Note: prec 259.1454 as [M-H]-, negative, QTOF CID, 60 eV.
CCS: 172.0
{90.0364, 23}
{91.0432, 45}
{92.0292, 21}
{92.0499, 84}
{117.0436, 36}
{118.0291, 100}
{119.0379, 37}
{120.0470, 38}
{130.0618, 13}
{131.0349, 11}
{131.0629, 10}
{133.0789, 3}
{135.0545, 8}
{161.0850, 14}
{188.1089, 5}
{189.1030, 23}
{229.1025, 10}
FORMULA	C15H20N2O2
FRAGMENTS	120.0470 C7H6NO-; 119.0379 C7H5NO-; 118.0291 C7H4NO-; 92.0499 C6H6N-; 91.0432 C6H5N-
GROUPS	amide; benzene ring; pyrrolidine
SMILES	C(=O)(CCC)Nc1ccc(C(=O)N2CCCC2)cc1
